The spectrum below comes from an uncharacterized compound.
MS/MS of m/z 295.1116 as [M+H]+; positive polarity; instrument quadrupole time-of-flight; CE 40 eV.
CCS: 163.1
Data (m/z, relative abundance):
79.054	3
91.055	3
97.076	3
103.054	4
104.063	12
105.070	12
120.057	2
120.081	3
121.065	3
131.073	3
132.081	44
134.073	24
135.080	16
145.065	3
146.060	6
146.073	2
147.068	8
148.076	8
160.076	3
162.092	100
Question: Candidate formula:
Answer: C14H18N2O3S
Question: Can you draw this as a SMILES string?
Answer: O=S(=O)(CCCC#N)N1CCc2c(cccc2OC)C1
